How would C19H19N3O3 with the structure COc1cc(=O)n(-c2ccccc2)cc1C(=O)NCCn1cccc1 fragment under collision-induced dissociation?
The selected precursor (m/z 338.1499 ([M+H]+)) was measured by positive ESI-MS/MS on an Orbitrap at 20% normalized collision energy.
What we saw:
big peaks [> 30 %] at m/z 228.066	338.150.
mid-size peaks [5–30 %] at m/z 257.092	320.140.
small peaks [≤ 5 %] at m/z 271.108.
